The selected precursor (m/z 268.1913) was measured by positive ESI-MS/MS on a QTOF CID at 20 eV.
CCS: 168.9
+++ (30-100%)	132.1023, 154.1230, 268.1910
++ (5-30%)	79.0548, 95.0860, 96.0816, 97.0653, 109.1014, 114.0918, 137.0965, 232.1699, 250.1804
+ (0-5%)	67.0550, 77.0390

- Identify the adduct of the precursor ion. [M+H]+
- Monoisotopic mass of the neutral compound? 267.1834
- The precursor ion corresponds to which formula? C15H26NO3+
- Formula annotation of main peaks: 250.1804 C15H24NO2+; 154.1230 C9H16NO+; 137.0965 C9H13O+; 132.1023 C6H14NO2+; 114.0918 C6H12NO+; 109.1014 C8H13+; 97.0653 C6H9O+; 96.0816 C6H10N+
- Which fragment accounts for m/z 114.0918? C6H12NO+
- Which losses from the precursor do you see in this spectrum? H2O (water) to 250.1804
- what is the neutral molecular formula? C15H25NO3
- Unsaturation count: 4
- Structural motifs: amide, alcohol
- Structure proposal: O=C(CC1CC2CCC1C2)NC1CC(CO)(CO)C1
- Name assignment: 2-{bicyclo[2.2.1]heptan-2-yl}-N-[3,3-bis(hydroxymethyl)cyclobutyl]acetamide
